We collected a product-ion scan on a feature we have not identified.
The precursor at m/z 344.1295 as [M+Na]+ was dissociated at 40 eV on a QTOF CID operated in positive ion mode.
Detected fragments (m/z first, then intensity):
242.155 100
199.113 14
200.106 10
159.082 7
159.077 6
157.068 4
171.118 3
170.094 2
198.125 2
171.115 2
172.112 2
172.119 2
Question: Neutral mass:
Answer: 321.1399
Question: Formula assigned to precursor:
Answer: C17H23NNaO3S+
Question: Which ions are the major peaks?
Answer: 242.155 C16H20NO+; 200.106 C13H14NO+
Question: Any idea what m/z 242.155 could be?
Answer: C16H20NO+
Question: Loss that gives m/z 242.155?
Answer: CH3NaO2S
Question: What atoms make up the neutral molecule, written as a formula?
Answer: C17H23NO3S
Question: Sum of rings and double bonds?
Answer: 7
Question: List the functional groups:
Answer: amide, benzene ring
Question: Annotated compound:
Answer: N-cyclopropyl-N-(2-methanesulfonylethyl)-7-methyl-2,3-dihydro-1H-indene-4-carboxamide
Question: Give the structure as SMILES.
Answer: Cc1ccc(C(=O)N(CCS(C)(=O)=O)C2CC2)c2c1CCC2
